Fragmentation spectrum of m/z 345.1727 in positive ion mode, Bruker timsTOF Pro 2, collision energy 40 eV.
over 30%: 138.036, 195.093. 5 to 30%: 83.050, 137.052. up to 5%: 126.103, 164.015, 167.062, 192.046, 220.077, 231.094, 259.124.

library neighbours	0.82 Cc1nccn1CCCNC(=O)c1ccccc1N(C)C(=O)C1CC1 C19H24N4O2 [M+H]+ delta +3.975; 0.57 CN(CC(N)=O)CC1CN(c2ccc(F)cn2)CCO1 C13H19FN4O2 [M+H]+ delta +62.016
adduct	[M+H]+
candidate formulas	C18H21FN4O2 (+1.7 ppm), C12H26ClFN4O4 (+8.0 ppm), C9H25ClN8O4 (-9.6 ppm); 54 CHNOPSFCl formulas within 10 ppm
formula	C18H21FN4O2
smiles	c1c(F)ccc(NC(=O)C2CC2C)c1C(=O)NCCCn1ccnc1
name	5-fluoro-N-[3-(1H-imidazol-1-yl)propyl]-2-(2-methylcyclopropaneamido)benzamide
